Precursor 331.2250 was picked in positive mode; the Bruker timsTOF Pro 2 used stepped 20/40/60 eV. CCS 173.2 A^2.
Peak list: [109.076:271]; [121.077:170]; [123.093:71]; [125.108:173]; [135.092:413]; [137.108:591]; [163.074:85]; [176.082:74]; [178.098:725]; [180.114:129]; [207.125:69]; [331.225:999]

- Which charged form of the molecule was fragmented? [M+H]+
- Assign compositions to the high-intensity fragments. 180.114 C9H14N3O+; 178.098 C9H12N3O+; 176.082 C9H10N3O+; 137.108 C8H13N2+; 135.092 C8H11N2+; 125.108 C7H13N2+; 121.077 C7H9N2+; 109.076 C6H9N2+
- Peak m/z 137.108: C8H13N2+
- Which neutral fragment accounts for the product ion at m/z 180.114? C8H13N3
- What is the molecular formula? C17H26N6O
- Rings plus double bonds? 8
- Can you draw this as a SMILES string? CCn1nc(C)c(CNC(=O)NCc2ccc(N(C)C)nc2)c1C
- What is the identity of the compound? 1-{[6-(dimethylamino)pyridin-3-yl]methyl}-3-[(1-ethyl-3,5-dimethyl-1H-pyrazol-4-yl)methyl]urea
